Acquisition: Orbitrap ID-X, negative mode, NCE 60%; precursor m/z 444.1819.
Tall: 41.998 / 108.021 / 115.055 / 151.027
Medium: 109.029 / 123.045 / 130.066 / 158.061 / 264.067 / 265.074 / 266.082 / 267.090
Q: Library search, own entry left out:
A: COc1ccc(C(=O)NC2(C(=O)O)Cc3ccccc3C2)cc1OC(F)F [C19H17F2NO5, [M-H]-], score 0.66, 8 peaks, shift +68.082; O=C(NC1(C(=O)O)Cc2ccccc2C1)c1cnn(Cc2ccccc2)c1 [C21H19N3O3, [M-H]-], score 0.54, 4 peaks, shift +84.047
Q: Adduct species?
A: [M-H]-
Q: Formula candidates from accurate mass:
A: C27H27NO5 (+0.6 ppm), C22H30F3NO3S (-1.5 ppm), C19H31N3O7S (+2.0 ppm), C16H29F2N3O9 (+4.5 ppm), C17H25F6N5O2 (-4.6 ppm); 76 CHNOPSFCl formulas within 5 ppm
Q: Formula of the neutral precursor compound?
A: C27H27NO5
Q: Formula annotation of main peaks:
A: 267.090 C16H13NO3-; 266.082 C16H12NO3-; 265.074 C16H11NO3-; 264.067 C16H10NO3-; 158.061 C10H8NO-; 123.045 C7H7O2-; 115.055 C9H7-; 41.998 CNO-
Q: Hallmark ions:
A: 41.998 = cyanate
Q: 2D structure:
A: COc1ccc(C(=O)NC2(C(=O)O)Cc3ccccc3C2)cc1OCCc1cccc(C)c1
